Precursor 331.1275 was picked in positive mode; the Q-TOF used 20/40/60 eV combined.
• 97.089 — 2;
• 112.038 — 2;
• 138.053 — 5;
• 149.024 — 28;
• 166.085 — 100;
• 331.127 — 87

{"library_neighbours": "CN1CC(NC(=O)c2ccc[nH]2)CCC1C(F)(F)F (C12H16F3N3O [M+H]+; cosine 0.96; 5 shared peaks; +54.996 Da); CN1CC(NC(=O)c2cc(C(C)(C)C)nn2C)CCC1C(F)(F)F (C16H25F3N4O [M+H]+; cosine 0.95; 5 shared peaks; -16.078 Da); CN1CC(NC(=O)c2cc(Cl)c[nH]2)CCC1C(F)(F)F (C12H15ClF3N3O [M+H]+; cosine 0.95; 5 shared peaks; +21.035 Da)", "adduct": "[M+H]+", "candidate_formulas": "C11H23ClN2O7 (+2.6 ppm), C10H23N2O8P (+3.1 ppm), C15H17F3N2O3 (+3.3 ppm), C12H26O6S2 (+9.5 ppm); 66 CHNOPSFCl formulas within 10 ppm", "formula": "C15H17F3N2O3", "precursor_ion": "C15H18F3N2O3+", "fragments": "166.085 C9H12NO2+, 149.024 C8H5O3+, 138.053 C5H7F3N+", "rdbe": "7", "groups": "amide; tertiary amine; benzene ring; piperidine; trifluoromethyl", "smiles": "C(F)(F)(F)C1CCC(NC(=O)c2cccc3c2OCO3)CN1C"}
